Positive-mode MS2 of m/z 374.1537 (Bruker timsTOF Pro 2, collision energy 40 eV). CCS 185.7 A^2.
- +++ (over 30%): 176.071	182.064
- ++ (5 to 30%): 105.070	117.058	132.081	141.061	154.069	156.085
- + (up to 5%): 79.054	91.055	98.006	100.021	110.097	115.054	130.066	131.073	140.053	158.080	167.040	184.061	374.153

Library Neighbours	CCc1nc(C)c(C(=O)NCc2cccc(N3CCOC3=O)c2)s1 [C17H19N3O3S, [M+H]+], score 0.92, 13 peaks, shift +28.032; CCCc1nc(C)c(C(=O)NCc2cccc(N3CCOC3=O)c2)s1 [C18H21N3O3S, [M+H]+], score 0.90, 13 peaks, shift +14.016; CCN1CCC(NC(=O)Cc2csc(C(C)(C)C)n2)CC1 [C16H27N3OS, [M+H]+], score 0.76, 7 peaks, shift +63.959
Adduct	[M+H]+
Formula	C19H23N3O3S
Smiles	Cc1nc(C(C)(C)C)sc1C(=O)NCc1cccc(N2CCOC2=O)c1
